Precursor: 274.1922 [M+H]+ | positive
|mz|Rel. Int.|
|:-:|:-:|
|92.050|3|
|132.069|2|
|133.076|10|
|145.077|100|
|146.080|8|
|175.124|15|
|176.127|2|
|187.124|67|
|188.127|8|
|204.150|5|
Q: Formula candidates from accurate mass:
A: C13H24FN3O2 (-1.2 ppm), C16H23N3O (+3.0 ppm), C14H28NO2P (-3.1 ppm), C9H20FN9 (+8.6 ppm), C13H27N3OS (-9.4 ppm); 7 CHNOPSFCl formulas within 10 ppm
Q: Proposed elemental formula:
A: C16H23N3O
Q: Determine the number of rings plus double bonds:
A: 7
Q: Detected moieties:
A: amide, benzene ring, imidazole
Q: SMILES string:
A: CCCC(=O)NCCc1nc2ccccc2n1CCC
Q: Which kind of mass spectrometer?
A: Bruker timsTOF Pro 2
Q: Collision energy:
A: 40 eV
Q: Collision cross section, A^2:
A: 167.4
